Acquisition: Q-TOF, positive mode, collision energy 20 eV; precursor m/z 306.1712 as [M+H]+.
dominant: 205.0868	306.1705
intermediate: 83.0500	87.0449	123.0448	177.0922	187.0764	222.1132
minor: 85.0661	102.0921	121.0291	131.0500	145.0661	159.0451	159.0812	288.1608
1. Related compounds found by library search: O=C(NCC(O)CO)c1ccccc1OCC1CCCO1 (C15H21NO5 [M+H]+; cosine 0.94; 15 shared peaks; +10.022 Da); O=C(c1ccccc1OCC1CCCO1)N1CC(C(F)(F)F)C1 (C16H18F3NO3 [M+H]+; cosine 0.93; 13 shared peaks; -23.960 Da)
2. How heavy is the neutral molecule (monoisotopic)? 305.1627
3. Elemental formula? C17H23NO4
4. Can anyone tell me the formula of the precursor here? C17H24NO4+
5. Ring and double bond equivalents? 7
6. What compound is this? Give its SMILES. O=C(NCC1CCCO1)c1ccccc1OCC1CCCO1
